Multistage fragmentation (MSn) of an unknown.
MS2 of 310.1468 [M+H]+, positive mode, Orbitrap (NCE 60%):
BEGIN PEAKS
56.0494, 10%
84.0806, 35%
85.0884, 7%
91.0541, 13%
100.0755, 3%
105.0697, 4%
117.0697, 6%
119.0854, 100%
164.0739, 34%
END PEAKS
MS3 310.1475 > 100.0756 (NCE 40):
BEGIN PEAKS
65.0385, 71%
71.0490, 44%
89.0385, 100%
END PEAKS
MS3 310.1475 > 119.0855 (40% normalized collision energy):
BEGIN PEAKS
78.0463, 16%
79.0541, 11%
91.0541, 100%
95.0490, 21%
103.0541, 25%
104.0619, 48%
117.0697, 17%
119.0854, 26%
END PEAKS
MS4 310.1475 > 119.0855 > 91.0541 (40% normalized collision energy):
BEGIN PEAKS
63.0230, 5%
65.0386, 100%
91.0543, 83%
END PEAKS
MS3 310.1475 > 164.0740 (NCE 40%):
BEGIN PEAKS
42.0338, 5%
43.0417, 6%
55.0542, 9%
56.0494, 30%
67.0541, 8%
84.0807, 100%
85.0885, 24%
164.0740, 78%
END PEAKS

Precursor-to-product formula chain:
C16H24NO3S+ -(C11H14O2S)-> C5H10NO+
C16H24NO3S+ -(C7H13NO3S)-> C9H11+ -(C2H4)-> C7H7+
C16H24NO3S+ -(C10H10O)-> C6H14NO2S+
{"formula": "C16H23NO3S", "smiles": "CCc1cccc(CC(=O)N2CCC(CS(C)(=O)=O)C2)c1"}
